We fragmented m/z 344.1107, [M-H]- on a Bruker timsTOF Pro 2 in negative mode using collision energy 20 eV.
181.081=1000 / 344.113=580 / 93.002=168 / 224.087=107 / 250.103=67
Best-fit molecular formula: C14H23N3O3S2. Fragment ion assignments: 250.103 C12H16N3OS-; 224.087 C10H14N3OS-; 181.081 C9H13N2S-; 93.002 C2H5O2S-. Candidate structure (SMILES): CCS(=O)(=O)CCNC(=O)Nc1ncc(C2CCCCC2)s1.
